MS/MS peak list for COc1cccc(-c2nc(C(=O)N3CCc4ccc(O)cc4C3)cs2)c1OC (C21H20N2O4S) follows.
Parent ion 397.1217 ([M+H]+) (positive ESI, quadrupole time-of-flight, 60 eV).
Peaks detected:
248.038:191 233.014:78 220.043:119 205.020:999 178.009:72 177.025:102 176.072:154 167.017:292 165.001:781 163.063:159 161.048:64 151.993:198 149.060:130 149.031:127 148.040:141 134.036:123 123.045:201 121.065:208 95.049:87 77.039:69
Ion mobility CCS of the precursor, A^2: 196.9
